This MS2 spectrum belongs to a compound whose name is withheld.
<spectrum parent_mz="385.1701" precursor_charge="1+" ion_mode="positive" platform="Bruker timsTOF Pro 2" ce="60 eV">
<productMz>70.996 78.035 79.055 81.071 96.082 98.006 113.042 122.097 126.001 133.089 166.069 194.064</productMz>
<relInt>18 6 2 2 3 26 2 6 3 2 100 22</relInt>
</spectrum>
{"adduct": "[M+H]+", "formula": "C20H24N4O2S", "smiles": "Cc1nc(C2CCCC2)sc1C(=O)N1CCN(C(=O)c2ccccn2)CC1"}
